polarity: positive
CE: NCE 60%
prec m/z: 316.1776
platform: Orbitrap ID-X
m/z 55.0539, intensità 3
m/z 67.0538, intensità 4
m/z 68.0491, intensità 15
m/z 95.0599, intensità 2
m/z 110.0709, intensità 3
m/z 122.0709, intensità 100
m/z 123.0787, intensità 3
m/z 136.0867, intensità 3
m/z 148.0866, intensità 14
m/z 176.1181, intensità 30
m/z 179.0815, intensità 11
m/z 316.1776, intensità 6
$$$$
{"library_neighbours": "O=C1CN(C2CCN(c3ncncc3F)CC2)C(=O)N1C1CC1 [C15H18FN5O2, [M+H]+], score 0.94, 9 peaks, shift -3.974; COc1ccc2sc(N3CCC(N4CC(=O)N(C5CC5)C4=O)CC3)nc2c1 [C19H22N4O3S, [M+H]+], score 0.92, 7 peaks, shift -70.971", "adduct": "[M+H]+", "neutral_mass": "315.1695", "formula": "C16H21N5O2", "precursor_ion": "C16H22N5O2+", "smiles": "Cc1cc(N2CCC(N3CC(=O)N(C4CC4)C3=O)CC2)ncn1", "name": "3-cyclopropyl-1-[1-(6-methylpyrimidin-4-yl)piperidin-4-yl]imidazolidine-2,4-dione"}
